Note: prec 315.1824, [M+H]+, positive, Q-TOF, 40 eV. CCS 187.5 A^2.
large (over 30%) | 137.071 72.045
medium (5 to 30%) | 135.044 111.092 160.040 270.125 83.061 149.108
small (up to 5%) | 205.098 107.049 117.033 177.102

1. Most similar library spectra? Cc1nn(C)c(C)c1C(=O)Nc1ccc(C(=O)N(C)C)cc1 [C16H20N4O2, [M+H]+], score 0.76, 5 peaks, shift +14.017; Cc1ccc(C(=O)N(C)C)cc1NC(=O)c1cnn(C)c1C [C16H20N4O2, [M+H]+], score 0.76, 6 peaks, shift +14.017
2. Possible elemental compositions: C8H24FN8O2P (+2.3 ppm), C17H22N4O2 (+2.7 ppm), C14H28F2O3S (+7.6 ppm), C12H20F2N8 (-8.8 ppm), C11H27ClN4O4 (+9.7 ppm); 27 CHNOPSFCl formulas within 10 ppm
3. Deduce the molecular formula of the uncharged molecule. C17H22N4O2
4. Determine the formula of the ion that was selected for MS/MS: C17H23N4O2+
5. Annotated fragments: 137.071 C7H9N2O+, 111.092 C6H11N2+, 72.045 C3H6NO+
6. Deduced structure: CCc1cc(C(=O)Nc2ccc(C(=O)N(C)C)c(C)c2)n(C)n1
7. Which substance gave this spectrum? N-[4-(dimethylcarbamoyl)-3-methylphenyl]-3-ethyl-1-methyl-1H-pyrazole-5-carboxamide
